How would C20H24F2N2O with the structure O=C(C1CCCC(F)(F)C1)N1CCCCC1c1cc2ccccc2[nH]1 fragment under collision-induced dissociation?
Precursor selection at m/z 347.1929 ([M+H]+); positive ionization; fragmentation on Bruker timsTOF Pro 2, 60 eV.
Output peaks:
70.0651  20%, 77.0387  12%, 79.0542  25%, 84.0809  100%, 99.0609  59%,
129.0703  15%, 130.0655  38%, 143.0735  34%, 154.0665  11%, 155.0723  9%,
156.0810  30%, 168.0811  30%, 169.0883  21%, 182.0962  11%, 184.1120  23%
